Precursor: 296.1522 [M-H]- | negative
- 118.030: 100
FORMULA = C16H19N5O
SMILES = N#Cc1ccc(OCCN2CCCCC2c2nnc[nH]2)cc1
INSTRUMENT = Bruker timsTOF Pro 2
COLLISION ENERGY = 40 eV
CCS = 181.3
